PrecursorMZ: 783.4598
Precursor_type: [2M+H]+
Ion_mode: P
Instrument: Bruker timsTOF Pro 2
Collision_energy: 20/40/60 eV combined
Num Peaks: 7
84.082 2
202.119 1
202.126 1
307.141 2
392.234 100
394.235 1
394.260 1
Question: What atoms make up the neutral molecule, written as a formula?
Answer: C24H29N3O2
Question: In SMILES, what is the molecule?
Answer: O=C(NCc1cccc(NC(=O)C2CC2)c1)c1ccc(CN2CCCCC2)cc1
